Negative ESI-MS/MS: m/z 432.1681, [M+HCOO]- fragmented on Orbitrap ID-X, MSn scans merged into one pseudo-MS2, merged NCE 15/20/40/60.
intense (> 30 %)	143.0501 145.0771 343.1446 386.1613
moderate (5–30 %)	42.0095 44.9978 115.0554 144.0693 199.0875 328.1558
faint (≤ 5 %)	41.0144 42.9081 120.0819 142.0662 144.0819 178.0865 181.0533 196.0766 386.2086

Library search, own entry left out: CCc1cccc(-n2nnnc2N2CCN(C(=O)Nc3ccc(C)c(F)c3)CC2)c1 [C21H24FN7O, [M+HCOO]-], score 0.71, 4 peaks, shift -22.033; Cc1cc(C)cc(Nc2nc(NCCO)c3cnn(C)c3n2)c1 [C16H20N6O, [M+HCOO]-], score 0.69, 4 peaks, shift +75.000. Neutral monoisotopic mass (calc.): 387.1695. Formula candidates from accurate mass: C22H21N5O2 (+1.0 ppm), C14H31ClFN5S2 (+1.4 ppm), C11H24ClF2N9O2 (-2.7 ppm), C21H26ClN3O2 (-3.8 ppm), C12H27FN5O6P (+4.1 ppm); 42 CHNOPSFCl formulas within 5 ppm. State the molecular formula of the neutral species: C22H21N5O2. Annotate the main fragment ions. 386.1613 C22H20N5O2-, 181.0533 C12H7NO-, 143.0501 C10H7O-, 115.0554 C9H7-. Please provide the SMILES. O=C(COc1ccc2ccccc2c1)NCc1nnnn1-c1ccc(C)c(C)c1.
